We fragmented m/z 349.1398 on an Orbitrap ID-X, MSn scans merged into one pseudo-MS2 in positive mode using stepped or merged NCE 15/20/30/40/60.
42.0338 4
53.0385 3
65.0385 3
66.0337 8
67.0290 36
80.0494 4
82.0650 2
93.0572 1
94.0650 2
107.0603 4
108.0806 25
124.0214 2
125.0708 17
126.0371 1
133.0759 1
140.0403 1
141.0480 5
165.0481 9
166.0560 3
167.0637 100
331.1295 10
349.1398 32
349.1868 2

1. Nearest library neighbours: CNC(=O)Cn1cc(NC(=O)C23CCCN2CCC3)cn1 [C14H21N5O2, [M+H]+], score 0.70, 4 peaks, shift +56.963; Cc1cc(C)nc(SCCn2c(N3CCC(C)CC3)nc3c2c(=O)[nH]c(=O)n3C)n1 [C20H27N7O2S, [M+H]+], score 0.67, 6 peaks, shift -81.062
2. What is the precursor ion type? [M+H]+
3. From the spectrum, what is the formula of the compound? C18H24N2OS2
4. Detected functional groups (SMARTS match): thioether, benzene ring, pyrimidine
5. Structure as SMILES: Cc1cc(C)nc(SCC[S+]([O-])c2ccc(C(C)(C)C)cc2)n1
